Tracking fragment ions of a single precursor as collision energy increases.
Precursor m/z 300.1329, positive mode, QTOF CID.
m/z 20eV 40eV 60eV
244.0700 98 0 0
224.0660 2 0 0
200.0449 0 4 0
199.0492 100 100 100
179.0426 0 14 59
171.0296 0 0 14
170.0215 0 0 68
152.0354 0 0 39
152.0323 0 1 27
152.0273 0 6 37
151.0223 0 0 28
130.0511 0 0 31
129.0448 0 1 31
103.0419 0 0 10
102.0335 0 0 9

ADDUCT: [M+H]+
FRAGMENTS: 244.0700 C10H9F3N3O+; 199.0492 C9H6F3N2+; 171.0296 C8H4F3N+; 170.0215 C8H3F3N+; 129.0448 C8H5N2+
FORMULA: C14H16F3N3O
SMILES: CC(C)(C)NC(=O)CNc1ccc(C#N)c(C(F)(F)F)c1
NAME: N-tert-butyl-2-{[4-cyano-3-(trifluoromethyl)phenyl]amino}acetamide
